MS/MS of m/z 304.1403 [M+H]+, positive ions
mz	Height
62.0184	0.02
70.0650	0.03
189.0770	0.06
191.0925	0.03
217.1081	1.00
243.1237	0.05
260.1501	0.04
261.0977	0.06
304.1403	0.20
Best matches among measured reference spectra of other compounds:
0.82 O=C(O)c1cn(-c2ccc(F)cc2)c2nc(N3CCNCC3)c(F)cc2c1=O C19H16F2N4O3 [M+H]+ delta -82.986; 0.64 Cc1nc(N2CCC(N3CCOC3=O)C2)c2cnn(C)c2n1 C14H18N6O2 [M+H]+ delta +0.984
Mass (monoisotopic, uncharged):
303.1331
Possible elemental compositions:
C14H17N5O3 (-0.4 ppm), C7H23ClN7O2P (-3.0 ppm), C11H18FN5O4 (-4.2 ppm); 15 CHNOPSFCl formulas within 5 ppm
So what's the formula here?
C14H17N5O3
Observed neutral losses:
CO2 (carbon dioxide) to 260.1501
SMILES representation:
CCn1cc(C(=O)O)c(=O)c2cnc(N3CCNCC3)nc21
Chemical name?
pipemidic acid
Which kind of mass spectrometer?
Orbitrap ID-X
Energy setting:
NCE 30
